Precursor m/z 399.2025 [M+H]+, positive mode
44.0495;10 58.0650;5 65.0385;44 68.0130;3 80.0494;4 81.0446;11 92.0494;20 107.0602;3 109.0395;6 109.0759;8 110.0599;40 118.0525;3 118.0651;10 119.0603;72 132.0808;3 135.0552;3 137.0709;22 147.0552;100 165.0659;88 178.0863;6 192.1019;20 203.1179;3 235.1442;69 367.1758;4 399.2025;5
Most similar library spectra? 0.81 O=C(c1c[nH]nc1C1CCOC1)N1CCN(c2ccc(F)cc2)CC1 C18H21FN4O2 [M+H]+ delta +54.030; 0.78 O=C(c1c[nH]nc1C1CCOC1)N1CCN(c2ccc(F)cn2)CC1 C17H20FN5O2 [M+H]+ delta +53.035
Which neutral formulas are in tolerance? C21H26N4O4 (-0.5 ppm), C9H26F4N10OS (+1.1 ppm), C13H28ClFN8O3 (-1.2 ppm); 43 CHNOPSFCl formulas within 5 ppm
Neutral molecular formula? C21H26N4O4
Identify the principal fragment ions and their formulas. 235.1442 C13H19N2O2+; 165.0659 C8H9N2O2+; 147.0552 C8H7N2O+; 137.0709 C7H9N2O+; 119.0603 C7H7N2+; 110.0599 C6H8NO+; 92.0494 C6H6N+; 65.0385 C5H5+
Structure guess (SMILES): COC(=O)c1ccc(N2CCN(C(=O)c3cn[nH]c3C3CCCO3)C(C)C2)cc1
Instrument: Orbitrap ID-X, MSn scans merged into one pseudo-MS2
CE: NCE 20/30/40/60 merged
